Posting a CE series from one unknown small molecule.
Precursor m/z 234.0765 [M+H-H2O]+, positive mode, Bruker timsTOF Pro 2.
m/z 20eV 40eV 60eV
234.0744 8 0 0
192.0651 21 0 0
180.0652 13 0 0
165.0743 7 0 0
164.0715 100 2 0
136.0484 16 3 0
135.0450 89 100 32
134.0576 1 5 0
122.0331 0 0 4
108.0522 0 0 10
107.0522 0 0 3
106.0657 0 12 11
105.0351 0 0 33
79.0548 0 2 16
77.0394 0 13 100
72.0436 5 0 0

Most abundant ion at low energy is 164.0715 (C9H10NO2+); at high energy it is 77.0394 (C6H5+).
{"formula": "C12H13NO5", "name": "3-[2-(1,3-dioxaindan-5-yl)acetamido]propanoic acid", "smiles": "c12ccc(CC(=O)NCCC(=O)O)cc1OCO2"}
